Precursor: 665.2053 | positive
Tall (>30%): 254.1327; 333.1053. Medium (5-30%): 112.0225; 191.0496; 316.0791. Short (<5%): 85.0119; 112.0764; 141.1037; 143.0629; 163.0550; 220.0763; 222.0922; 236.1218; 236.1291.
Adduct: [2M+H]+
Formula: C12H20N4O3S2
Precursor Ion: C24H41N8O6S4+
Smiles: Cc1ncsc1CN(C)C(=O)C1CCN(S(N)(=O)=O)CC1
Instrument: Bruker timsTOF Pro 2
Collision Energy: 20/40/60 eV combined
Ccs: 240.9
